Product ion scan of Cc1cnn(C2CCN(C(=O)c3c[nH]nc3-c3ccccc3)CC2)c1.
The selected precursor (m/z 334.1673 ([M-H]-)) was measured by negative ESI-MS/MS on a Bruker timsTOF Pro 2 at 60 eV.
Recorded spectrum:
moderate:
142.054 168.057 143.062 252.114 169.041
major:
114.048 198.068 81.047
CCS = 183.1
